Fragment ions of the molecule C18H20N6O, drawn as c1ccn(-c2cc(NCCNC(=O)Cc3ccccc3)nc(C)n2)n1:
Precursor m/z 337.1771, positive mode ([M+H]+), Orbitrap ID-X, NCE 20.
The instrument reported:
high | 337.177 [C18H21N6O+]
mid | 162.091 [C10H12NO+] 176.093 [C8H10N5+] 319.167 [C18H19N6+]
low | 202.109 [C10H12N5+] 219.136 [C10H15N6+]
